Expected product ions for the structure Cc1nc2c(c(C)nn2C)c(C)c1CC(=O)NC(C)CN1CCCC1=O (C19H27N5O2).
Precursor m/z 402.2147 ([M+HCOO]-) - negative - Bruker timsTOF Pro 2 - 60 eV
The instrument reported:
mz	171.082	173.096	188.119
Rel. Int.	55	261	999
annotation	-	-	C11H14N3-
CCS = 202.5
